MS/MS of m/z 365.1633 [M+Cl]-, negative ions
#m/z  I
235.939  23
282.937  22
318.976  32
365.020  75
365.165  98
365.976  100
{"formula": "C19H26N2O3", "instrument": "Orbitrap ID-X", "collision_energy": "NCE 15%"}
